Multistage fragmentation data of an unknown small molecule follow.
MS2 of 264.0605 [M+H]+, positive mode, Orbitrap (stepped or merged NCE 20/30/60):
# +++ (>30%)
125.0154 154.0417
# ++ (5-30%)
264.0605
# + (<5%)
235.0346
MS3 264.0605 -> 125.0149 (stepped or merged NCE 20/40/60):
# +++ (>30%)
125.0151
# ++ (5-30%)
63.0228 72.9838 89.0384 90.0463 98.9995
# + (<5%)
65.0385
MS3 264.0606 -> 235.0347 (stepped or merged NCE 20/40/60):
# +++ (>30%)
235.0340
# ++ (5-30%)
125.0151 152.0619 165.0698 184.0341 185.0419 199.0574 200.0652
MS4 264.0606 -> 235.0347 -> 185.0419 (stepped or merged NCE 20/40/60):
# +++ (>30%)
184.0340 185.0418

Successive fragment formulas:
C14H15ClNS+ -(C7H9NS)-> C7H6Cl+
C14H15ClNS+ -(CH3N)-> C13H12ClS+ -(CH3Cl)-> C12H9S+
Best-fit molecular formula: C14H14ClNS. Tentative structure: Clc1ccccc1CN1CCc2sccc2C1. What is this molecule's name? ticlopidine.
